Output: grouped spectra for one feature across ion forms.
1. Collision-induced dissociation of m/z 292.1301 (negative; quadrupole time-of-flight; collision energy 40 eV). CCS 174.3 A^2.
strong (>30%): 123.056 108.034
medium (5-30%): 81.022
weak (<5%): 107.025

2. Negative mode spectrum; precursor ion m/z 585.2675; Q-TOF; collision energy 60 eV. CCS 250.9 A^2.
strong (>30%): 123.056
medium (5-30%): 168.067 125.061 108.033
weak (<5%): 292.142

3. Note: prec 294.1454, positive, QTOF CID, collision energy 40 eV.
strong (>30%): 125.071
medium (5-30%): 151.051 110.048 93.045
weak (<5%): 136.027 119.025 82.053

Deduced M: 293.1374 from 292.1301 as [M-H]-; 293.1374 from 585.2675 as [2M-H]-; 293.1381 from 294.1454 as [M+H]+.
Question: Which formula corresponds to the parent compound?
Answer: C14H19N3O4
Question: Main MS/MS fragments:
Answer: from the [M+H]+ precursor, 151.051 C7H7N2O2+, 125.071 C6H9N2O+, 110.048 C5H6N2O+, 93.045 C5H5N2+, 82.053 C4H6N2+
Question: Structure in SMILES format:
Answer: COc1cc(NC(=O)NC2CCC(C(=O)O)CC2)ccn1
